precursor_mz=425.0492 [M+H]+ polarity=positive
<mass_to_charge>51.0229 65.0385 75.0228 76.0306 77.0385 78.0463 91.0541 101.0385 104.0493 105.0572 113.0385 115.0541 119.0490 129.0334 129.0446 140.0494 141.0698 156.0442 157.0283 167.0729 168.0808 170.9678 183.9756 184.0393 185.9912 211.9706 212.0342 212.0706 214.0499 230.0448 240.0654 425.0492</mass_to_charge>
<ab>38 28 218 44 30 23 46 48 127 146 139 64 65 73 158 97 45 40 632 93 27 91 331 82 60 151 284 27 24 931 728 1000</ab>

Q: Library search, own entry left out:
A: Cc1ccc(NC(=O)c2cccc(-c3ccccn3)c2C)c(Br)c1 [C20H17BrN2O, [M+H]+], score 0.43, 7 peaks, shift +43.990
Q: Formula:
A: C21H17BrN2O3
Q: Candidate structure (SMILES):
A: CCn1c(C(=O)N(C)c2ccc(Br)cc2)cc2c(=O)oc3ccccc3c21
Q: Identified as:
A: N-(4-BROMOPHENYL)-1-ETHYL-N-METHYL-4-OXO-1H,4H-CHROMENO[4,3-B]PYRROLE-2-CARBOXAMIDE
Q: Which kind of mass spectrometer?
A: Orbitrap ID-X, MSn scans merged into one pseudo-MS2
Q: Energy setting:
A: stepped or merged NCE 20/40/45/60
